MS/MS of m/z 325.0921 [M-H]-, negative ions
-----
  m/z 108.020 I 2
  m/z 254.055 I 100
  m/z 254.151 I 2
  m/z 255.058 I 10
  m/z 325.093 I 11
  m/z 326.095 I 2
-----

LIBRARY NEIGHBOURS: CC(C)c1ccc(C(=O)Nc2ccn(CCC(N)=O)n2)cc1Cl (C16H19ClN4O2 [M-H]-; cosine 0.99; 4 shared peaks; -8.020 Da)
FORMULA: C14H13F3N4O2
FRAGMENTS: 254.055 C11H7F3N3O-
SMILES: C(N)(=O)CCn1ccc(NC(=O)c2ccc(C(F)(F)F)cc2)n1
NAME: N-[1-(2-carbamoylethyl)-1H-pyrazol-3-yl]-4-(trifluoromethyl)benzamide
INSTRUMENT: Bruker timsTOF Pro 2
COLLISION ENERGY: 20 eV
CCS: 174.1
